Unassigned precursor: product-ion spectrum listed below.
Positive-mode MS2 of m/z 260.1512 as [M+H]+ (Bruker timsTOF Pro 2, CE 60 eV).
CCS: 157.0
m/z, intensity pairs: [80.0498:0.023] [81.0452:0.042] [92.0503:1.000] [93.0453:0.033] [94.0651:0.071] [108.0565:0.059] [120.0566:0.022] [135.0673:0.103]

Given [M+H]+, one obtains M = 260.1512 - 1.0073 = 259.1439 Da.
There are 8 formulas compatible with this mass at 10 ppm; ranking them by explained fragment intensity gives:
C10H18FN5O2 -2.0 ppm, 100%
C13H17N5O +2.4 ppm, 100%
C11H22N3O2P -4.0 ppm, 100%
Parsimony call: C13H17N5O (+2.4 ppm, RDBE 8) beats C10H18FN5O2, which covers the fragments equally but needs more heteroatom kinds.
Breaking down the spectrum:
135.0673 C6H7N4+, loss of C7H11NO
108.0565 C5H6N3+, loss of C8H12N2O
94.0651 C6H8N+, loss of C7H10N4O
93.0453 C5H5N2+, loss of C8H13N3O
92.0503 C6H6N+, loss of C7H12N4O
81.0452 C4H5N2+, loss of C9H13N3O
This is 3-{[(2S,4R)-4-methoxy-2-(1H-1,2,4-triazol-5-yl)pyrrolidin-1-yl]methyl}pyridine (C13H17N5O): C1(c2ncn[nH]2)CC(OC)CN1Cc1cccnc1
